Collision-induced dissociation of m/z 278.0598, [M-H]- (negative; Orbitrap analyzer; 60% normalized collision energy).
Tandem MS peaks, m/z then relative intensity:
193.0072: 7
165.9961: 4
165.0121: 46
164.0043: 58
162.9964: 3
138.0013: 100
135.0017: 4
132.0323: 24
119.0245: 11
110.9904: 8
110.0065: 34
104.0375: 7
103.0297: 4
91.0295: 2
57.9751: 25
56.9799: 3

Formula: C12H13N3O3S. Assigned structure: CC(C)NC(=O)Nc1nc2cc3c(cc2s1)OCO3.
